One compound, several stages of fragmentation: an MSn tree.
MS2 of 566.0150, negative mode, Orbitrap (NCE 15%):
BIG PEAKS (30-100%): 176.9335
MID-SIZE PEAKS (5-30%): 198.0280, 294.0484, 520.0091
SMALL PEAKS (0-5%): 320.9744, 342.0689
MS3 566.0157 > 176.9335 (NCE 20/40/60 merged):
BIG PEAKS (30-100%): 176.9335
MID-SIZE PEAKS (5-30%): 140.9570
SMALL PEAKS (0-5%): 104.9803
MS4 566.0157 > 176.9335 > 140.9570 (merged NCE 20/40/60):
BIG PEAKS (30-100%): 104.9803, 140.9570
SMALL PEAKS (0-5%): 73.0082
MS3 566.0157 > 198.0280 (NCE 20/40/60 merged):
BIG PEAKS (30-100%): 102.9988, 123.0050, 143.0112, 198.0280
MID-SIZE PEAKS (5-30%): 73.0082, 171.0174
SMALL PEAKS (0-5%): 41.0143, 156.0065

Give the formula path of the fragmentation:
C21H17Cl2F3N3O6S- -(C15H14F3N3O6)-> C6H3Cl2S- -(ClH)-> C6H2ClS-
C21H17Cl2F3N3O6S- -(C13H14Cl2O6S)-> C8H3F3N3-
Q: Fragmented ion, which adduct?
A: [M+HCOO]-
Q: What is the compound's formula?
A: C20H16Cl2F3N3O4S
Q: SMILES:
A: OCC1OC(Sc2ccc(Cl)c(Cl)c2)C(O)C(n2cc(-c3cc(F)c(F)c(F)c3)nn2)C1O
